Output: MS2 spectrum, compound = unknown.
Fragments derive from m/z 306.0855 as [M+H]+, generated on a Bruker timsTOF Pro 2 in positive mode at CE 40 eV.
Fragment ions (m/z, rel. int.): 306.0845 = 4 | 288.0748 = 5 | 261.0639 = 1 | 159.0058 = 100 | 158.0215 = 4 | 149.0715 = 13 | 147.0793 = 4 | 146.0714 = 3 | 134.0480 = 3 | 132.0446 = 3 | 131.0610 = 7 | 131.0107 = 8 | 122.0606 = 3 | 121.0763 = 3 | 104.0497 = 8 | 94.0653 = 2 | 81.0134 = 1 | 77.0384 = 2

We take [M+H]+, so the intact neutral weighs 306.0855 - 1.0073 = 305.0782 Da.
The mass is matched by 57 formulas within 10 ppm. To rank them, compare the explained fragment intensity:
C10H8FN9O2 -0.9 ppm, 100%
C12H11F4N3O2 -1.7 ppm, 100%
C15H10F3N3O +2.1 ppm, 100%
C9H12FN5O6 +3.5 ppm, 100%
Fragment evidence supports C15H10F3N3O and C10H8FN9O2 equally; accepted formula C15H10F3N3O at +2.1 ppm with RDBE 11.
Annotated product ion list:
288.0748 C15H9F3N3+, loss of water (H2O)
159.0058 C7H2F3O+, loss of C8H9N3
158.0215 C7H3F3N+, loss of C8H8N2O
131.0107 C6H2F3+, loss of C9H9N3O
Portions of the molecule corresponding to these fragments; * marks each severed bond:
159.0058 *C(=O)c1c(F)ccc(F)c1F
131.0107 *c1c(F)ccc(F)c1F
The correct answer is 2,3,6-trifluoro-N-(4-methyl-1H-indazol-6-yl)benzamide, C15H10F3N3O, SMILES Cc1cc(NC(=O)c2c(F)ccc(F)c2F)cc2[nH]ncc12.
Exact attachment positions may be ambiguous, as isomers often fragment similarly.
